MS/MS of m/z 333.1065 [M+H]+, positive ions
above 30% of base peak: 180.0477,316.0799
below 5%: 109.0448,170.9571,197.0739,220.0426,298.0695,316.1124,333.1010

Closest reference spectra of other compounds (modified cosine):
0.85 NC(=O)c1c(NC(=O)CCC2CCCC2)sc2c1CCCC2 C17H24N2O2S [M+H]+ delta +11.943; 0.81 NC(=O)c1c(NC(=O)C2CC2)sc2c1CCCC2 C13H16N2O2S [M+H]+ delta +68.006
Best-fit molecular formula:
C17H17FN2O2S
What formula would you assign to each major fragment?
316.0799 C17H15FNO2S+, 180.0477 C9H10NOS+
Q: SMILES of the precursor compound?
NC(=O)c1c(NC(=O)Cc2ccc(F)cc2)sc2c1CCCC2
Instrument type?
Orbitrap ID-X
Collision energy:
NCE 30
